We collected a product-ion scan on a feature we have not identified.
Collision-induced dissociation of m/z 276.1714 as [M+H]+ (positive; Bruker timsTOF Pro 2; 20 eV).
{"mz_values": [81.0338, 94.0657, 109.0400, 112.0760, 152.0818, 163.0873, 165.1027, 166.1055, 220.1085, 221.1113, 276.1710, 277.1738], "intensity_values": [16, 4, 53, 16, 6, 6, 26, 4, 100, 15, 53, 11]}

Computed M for [M+H]+: 276.1714 - 1.0073 = 275.1641
With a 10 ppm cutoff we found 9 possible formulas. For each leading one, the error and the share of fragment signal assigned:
C15H21N3O2 +2.7 ppm, 88%
C10H22ClN7 +5.8 ppm, 74%
C8H18FN9O +8.3 ppm, 49%
The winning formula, C15H21N3O2, shows a +2.7 ppm deviation and RDBE 7.
Sub-formulas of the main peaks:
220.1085 C11H14N3O2+, loss of butene (C4H8)
165.1027 C9H13N2O+, loss of C6H9NO
112.0760 C6H10NO+, loss of C9H12N2O
109.0400 C5H5N2O+, loss of C10H17NO
81.0338 C5H5O+, loss of C10H17N3O
Pieces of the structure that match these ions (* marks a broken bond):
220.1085 *n1ncc(C(=O)N(C)Cc2ccoc2)c1C
165.1027 *C(=O)c1cnn(C(C)(C)C)c1C
112.0760 *N(C)Cc1ccoc1
109.0400 *C(=O)c1cnn(*)c1C
Name: 1-tert-butyl-N-[(furan-3-yl)methyl]-N,5-dimethyl-1H-pyrazole-4-carboxamide; Formula: C15H21N3O2; SMILES: Cc1c(C(=O)N(C)Cc2ccoc2)cnn1C(C)(C)C
